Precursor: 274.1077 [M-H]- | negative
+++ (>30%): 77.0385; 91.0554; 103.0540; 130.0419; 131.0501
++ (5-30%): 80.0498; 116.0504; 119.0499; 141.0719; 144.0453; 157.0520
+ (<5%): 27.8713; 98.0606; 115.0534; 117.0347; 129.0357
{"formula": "C15H17NO4", "smiles": "O=C(O)CC1CN(C(=O)C2Cc3ccccc32)CCO1", "instrument": "Bruker timsTOF Pro 2", "collision_energy": "60 eV", "ccs": "178.5"}
